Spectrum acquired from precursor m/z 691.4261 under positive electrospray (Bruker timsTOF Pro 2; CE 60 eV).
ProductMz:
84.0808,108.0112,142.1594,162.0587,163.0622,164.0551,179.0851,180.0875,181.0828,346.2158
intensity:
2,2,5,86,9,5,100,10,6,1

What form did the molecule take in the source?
[2M+H]+
exact_mass_neutral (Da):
345.2086
Q: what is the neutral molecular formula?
C16H31N3O3S
Which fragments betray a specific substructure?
84.0808 = tetrahydropyridinium (piperidine type)
Inferred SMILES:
CCC1CCCCC1CNC(=O)NC1CCCN(S(C)(=O)=O)C1
Common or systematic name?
3-[(2-ethylcyclohexyl)methyl]-1-(1-methanesulfonylpiperidin-3-yl)urea
